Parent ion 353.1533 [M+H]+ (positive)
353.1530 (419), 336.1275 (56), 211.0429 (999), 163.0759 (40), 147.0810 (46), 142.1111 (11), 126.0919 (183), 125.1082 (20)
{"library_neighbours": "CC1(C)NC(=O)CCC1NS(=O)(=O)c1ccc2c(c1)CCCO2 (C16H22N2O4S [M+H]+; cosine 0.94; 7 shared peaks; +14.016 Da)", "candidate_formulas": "C17H24N2O4S (+1.0 ppm), C18H17FN6O (+3.5 ppm), C14H20N6O5 (-9.9 ppm); 69 CHNOPSFCl formulas within 10 ppm", "formula": "C17H24N2O4S", "fragments": "336.1275 C17H22NO4S+, 211.0429 C10H11O3S+, 126.0919 C7H12NO+", "rdbe": "7", "groups": "lactam; sulfonamide; benzene ring", "smiles": "CC1(C)Cc2cc(S(=O)(=O)NC3CCC(=O)NC3(C)C)ccc2O1", "instrument": "Bruker timsTOF Pro 2", "collision_energy": "20 eV", "ccs": "188.8"}
